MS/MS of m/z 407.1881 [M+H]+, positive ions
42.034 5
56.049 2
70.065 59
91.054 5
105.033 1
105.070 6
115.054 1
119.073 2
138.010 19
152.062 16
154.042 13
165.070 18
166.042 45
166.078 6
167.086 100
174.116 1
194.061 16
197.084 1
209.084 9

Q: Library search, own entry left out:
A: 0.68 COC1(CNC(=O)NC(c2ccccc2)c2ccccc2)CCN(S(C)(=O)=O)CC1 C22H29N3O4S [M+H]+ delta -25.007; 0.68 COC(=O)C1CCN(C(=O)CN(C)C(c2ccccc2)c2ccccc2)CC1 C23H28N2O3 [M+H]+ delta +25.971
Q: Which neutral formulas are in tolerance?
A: C14H25F2N8O2P (+0.5 ppm), C25H27ClN2O (-0.9 ppm), C20H24F2N4O3 (-2.0 ppm), C22H27FO6 (+4.1 ppm), C23H26N4OS (-4.7 ppm); 65 CHNOPSFCl formulas within 5 ppm
Q: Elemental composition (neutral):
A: C25H27ClN2O
Q: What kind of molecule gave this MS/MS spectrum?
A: Benzene and substituted derivatives / Diphenylmethanes
Q: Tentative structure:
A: OC(CN1CCN(c2cccc(Cl)c2)CC1)C(c1ccccc1)c1ccccc1
Q: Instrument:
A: Orbitrap ID-X
Q: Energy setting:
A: NCE 60
